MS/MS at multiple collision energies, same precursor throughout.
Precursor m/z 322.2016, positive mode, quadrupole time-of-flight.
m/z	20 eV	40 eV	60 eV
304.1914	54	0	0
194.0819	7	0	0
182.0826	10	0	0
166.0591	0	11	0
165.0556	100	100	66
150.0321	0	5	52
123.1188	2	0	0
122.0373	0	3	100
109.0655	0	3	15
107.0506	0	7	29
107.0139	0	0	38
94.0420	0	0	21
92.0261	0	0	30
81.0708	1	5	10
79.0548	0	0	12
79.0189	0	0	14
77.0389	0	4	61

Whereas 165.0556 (C9H9O3+) is the most intense fragment under gentle conditions, 122.0373 (C7H6O2+) prevails under harsh ones.
How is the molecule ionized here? [M+H]+
MolecularFormula: C18H27NO4
Connectivity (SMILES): OC(C)(CNC(=O)c1cc(OC)ccc1OC)C1CCCCC1
